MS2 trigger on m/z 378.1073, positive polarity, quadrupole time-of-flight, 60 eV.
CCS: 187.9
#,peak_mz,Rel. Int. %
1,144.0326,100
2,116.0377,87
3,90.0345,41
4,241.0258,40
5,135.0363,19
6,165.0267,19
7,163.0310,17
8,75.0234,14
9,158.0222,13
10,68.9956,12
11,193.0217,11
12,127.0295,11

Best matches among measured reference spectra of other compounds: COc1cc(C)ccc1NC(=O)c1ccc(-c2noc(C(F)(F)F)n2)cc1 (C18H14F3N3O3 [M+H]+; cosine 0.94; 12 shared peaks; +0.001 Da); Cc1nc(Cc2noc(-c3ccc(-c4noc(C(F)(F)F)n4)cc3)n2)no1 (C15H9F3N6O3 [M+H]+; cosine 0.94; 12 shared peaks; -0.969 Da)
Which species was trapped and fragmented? [M+H]+
Which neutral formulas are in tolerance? C12H25ClNO8P (-1.6 ppm), C12H25ClFN3O3S2 (-2.6 ppm), C18H14F3N3O3 (+3.4 ppm), C13H23ClF3N3S2 (+7.0 ppm), C12H20ClN7O3S (-9.7 ppm); 130 CHNOPSFCl formulas within 10 ppm
Which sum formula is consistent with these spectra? C18H14F3N3O3
Which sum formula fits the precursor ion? C18H15F3N3O3+
How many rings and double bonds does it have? 12
Can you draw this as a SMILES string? c1cc(C(=O)Nc2cc(C)ccc2OC)ccc1-c1noc(C(F)(F)F)n1
What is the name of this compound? N-(2-methoxy-5-methylphenyl)-4-[5-(trifluoromethyl)-1,2,4-oxadiazol-3-yl]benzamide
